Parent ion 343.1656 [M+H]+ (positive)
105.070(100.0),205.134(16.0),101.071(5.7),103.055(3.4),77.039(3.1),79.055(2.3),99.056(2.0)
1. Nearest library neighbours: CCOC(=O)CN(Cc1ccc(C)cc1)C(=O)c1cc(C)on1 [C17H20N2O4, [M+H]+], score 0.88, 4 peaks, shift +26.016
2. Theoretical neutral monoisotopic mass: 342.1580
3. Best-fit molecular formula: C19H22N2O4
4. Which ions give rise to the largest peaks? 205.134 C12H17N2O+; 105.070 C8H9+; 103.055 C8H7+; 101.071 C4H9N2O+; 77.039 C6H5+
5. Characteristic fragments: 77.039 = phenyl
6. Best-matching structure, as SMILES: O(CCNC(=O)N(C)Cc1ccccc1C)c1ccc2c(c1)OCO2
7. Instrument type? Bruker timsTOF Pro 2
8. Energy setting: 40 eV
9. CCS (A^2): 183.5
